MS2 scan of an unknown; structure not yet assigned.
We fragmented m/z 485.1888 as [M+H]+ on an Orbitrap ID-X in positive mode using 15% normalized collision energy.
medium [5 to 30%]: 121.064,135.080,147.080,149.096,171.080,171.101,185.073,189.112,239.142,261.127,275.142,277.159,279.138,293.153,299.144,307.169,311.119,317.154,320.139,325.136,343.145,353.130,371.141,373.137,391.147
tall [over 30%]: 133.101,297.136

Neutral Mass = 484.1828
Precursor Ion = C25H32ClF2O5+
Fragments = 371.141 C22H24ClO3+, 133.101 C10H13+, 121.064 C8H9O+
Formula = C25H31ClF2O5
Rdbe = 9
Class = Lipids and lipid-like molecules > Steroids and steroid derivatives > Pregnane steroids
Groups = ester, ketone, alcohol, steroid-type tetracycle
Smiles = CCC(=O)OC1(C(=O)CCl)C(C)CC2C3CC(F)C4=CC(=O)C=CC4(C)C3(F)C(O)CC21C
Name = Halobetasol propionate
